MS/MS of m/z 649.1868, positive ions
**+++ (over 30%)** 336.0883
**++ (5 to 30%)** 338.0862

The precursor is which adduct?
[2M+Na]+
Uncharged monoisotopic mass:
313.0984
Candidate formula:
C14H19NO5S
Which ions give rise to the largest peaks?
336.0883 C14H19NNaO5S+
Which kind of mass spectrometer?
Bruker timsTOF Pro 2
Which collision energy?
20 eV
CCS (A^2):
242.3
